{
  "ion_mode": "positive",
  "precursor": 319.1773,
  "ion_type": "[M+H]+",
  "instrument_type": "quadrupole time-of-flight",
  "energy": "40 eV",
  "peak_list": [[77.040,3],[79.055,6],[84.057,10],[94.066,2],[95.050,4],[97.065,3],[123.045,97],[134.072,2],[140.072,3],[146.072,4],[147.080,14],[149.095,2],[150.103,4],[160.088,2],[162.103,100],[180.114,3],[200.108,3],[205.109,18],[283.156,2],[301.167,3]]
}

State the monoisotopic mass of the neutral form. 318.1692. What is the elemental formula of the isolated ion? C16H23N4O3+. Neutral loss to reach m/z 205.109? C6H10O2. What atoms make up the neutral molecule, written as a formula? C16H22N4O3. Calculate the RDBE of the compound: 8. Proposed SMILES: CCc1ccoc1C(=O)NCC1CC(c2nncn2C)CC1O. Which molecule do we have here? 3-ethyl-N-{[(1R,2R,4S)-2-hydroxy-4-(4-methyl-4H-1,2,4-triazol-3-yl)cyclopentyl]methyl}furan-2-carboxamide.
